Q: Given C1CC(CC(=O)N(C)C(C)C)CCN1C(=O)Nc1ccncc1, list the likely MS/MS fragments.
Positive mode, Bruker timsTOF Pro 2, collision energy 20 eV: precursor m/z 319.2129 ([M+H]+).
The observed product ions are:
121.041[188] [C6H5N2O+]
126.092[144] [C7H12NO+]
199.182[999] [C11H23N2O+]
